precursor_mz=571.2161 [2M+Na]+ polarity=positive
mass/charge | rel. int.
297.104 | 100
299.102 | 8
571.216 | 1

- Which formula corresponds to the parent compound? C15H18N2OS
- Which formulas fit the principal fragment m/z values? 297.104 C15H18N2NaOS+
- Double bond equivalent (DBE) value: 8
- Instrument: Bruker timsTOF Pro 2
- Which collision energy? stepped 20/40/60 eV
- CCS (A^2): 243.4
